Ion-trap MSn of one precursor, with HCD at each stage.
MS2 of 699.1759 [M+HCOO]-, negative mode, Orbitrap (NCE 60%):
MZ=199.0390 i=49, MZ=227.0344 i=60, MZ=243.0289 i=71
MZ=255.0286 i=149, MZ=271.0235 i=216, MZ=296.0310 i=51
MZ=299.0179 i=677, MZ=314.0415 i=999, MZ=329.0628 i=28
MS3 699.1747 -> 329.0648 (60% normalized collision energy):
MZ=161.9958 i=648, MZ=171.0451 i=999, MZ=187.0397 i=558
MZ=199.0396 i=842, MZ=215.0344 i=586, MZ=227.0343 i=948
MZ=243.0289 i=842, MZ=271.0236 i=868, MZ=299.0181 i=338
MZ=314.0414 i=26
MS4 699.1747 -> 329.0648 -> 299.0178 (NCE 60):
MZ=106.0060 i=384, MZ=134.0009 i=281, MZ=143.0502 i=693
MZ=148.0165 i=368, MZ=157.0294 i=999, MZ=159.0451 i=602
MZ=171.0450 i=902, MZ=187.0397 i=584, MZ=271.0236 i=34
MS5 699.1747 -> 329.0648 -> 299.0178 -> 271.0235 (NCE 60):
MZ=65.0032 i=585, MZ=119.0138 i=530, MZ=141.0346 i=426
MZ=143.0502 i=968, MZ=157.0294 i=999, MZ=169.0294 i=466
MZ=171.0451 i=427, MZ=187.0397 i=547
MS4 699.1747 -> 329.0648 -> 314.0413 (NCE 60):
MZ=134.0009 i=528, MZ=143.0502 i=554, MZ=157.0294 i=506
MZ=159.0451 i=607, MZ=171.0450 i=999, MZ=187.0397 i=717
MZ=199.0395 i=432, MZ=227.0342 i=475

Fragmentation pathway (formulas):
C30H35O19- -(C13H22O12)-> C17H13O7- -(C2H6)-> C15H7O7- -(CO)-> C14H7O6-
C30H35O19- -(C13H22O12)-> C17H13O7- -(CH3)-> C16H10O7-
Which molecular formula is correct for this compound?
C29H34O17
SMILES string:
COc1cc2occ(-c3ccc(OC4OC(COC5OC(CO)C(O)C(O)C5O)C(O)C(O)C4O)c(O)c3)c(=O)c2c(OC)c1O
